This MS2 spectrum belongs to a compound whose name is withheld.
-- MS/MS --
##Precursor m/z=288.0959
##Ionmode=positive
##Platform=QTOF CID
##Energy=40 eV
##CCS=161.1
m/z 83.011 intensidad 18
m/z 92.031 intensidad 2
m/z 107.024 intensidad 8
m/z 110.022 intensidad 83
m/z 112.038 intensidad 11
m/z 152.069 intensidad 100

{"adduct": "[M+H]+", "neutral_mass": "287.0882", "fragments": "152.069 C6H9F3N+; 112.038 C3H5F3N+; 110.022 C3H3F3N+; 107.024 C5H3N2O+; 83.011 C2H2F3+", "formula": "C12H12F3N3O2", "smiles": "FC(F)(F)CN(Cc1nc(-c2ccco2)no1)C1CC1"}
